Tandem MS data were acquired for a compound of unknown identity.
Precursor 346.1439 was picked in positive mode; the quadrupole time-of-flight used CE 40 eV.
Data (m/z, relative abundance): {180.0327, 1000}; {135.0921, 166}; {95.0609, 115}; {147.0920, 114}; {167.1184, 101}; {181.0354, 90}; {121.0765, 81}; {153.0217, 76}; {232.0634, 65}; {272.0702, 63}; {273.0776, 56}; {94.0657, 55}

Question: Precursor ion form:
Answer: [M+H]+
Question: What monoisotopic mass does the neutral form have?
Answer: 345.1356
Question: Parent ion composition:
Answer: C17H21ClN5O+
Question: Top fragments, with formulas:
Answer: 180.0327 C8H7ClN3+, 167.1184 C9H15N2O+, 147.0920 C9H11N2+, 135.0921 C8H11N2+, 95.0609 C5H7N2+
Question: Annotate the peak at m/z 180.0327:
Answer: C8H7ClN3+
Question: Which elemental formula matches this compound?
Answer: C17H20ClN5O
Question: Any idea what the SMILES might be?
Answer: COCC1CN(c2ncc(Cl)c(C)c2C#N)CC1c1cnn(C)c1
